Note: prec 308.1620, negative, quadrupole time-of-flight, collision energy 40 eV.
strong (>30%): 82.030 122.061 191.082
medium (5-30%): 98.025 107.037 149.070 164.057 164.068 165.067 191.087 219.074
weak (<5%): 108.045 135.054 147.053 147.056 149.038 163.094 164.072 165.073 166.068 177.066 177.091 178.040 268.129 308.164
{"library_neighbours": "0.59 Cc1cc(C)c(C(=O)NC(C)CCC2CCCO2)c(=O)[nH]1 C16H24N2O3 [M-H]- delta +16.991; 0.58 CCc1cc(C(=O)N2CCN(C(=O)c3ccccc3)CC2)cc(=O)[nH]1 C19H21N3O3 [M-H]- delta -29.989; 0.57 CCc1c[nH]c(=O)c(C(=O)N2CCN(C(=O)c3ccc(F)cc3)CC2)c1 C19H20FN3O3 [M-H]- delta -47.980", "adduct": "[M-H]-", "formula": "C15H23N3O4", "fragments": "191.082 C10H11N2O2-; 165.067 C8H9N2O2-; 122.061 C7H8NO-; 98.025 C4H4NO2-; 82.030 C4H4NO-", "name": "3-cyclopropyl-N-[1-hydroxy-3-(morpholin-4-yl)propan-2-yl]-5-methyl-1,2-oxazole-4-carboxamide", "smiles": "Cc1onc(C2CC2)c1C(=O)NC(CO)CN1CCOCC1"}
